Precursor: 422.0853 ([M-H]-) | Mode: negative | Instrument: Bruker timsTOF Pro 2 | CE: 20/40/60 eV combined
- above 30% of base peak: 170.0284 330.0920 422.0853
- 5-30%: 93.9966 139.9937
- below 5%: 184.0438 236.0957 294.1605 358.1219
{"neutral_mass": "423.0923", "precursor_ion": "C18H20N3O5S2-", "fragments": "330.0920 C16H16N3O3S-, 170.0284 C7H8NO2S-, 93.9966 CH4NO2S-", "formula": "C18H21N3O5S2", "rdbe": "10", "smiles": "CNS(=O)(=O)c1ccc(C(=O)Nc2ccc(C)c(N3CCCS3(=O)=O)c2)cc1"}
